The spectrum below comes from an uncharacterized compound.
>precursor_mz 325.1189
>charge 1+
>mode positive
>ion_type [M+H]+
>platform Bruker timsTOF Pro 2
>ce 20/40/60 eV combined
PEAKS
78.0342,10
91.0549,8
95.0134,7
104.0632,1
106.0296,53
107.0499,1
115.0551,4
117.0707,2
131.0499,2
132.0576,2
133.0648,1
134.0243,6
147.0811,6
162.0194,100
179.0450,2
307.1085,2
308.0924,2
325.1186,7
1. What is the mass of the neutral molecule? 324.1110
2. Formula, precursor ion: C18H17N2O4+
3. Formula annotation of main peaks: 162.0194 C8H4NO3+; 147.0811 C10H11O+; 134.0243 C7H4NO2+; 106.0296 C6H4NO+; 91.0549 C7H7+
4. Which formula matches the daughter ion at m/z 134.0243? C7H4NO2+
5. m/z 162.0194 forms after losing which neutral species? C10H13NO
6. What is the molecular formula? C18H16N2O4
7. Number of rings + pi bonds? 12
8. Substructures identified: amide; methoxy; benzene ring; furan
9. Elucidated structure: COc1cccc(C2(NC(=O)c3ncoc3-c3ccco3)CC2)c1
